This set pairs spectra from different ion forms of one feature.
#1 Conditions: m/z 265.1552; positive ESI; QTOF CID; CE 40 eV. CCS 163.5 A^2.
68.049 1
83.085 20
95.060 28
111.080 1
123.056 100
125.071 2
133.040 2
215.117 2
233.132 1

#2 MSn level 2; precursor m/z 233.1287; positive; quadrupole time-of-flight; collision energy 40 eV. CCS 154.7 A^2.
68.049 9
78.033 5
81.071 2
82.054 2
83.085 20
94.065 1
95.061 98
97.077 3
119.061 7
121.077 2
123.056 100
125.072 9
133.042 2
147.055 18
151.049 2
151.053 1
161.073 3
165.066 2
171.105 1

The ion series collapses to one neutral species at 264.1479 from 265.1552 as [M+H]+; 264.1476 from 233.1287 as [M+H-CH3OH]+.
Question: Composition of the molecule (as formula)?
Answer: C14H20N2O3
Question: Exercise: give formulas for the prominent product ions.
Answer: from the [M+H-CH3OH]+ precursor, 147.055 C8H7N2O+, 125.072 C6H9N2O+, 123.056 C6H7N2O+, 95.061 C5H7N2+, 83.085 C6H11+
Question: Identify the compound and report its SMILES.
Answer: O(C)C(=O)c1[nH]c(C)cc1NC(=O)CC1CCCC1
